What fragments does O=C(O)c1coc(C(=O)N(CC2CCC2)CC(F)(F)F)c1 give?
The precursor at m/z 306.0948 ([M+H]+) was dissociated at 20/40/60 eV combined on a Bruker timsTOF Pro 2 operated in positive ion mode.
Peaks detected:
306.096:9 238.033:100 220.022:3 218.027:23 139.003:51 120.993:7 106.011:4 95.013:3 92.998:10 69.071:2
Collision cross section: 164.1
